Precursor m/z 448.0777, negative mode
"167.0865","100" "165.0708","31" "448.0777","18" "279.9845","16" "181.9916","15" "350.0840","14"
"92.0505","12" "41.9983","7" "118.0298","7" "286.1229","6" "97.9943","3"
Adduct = [M-H]-
Formula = C23H19N3O3S2
Smiles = O=C(Nc1ccc(S(=O)(=O)Nc2nccs2)cc1)C(c1ccccc1)c1ccccc1
Instrument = Orbitrap ID-X, MSn scans merged into one pseudo-MS2
Collision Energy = stepped or merged NCE 20/30/40/60
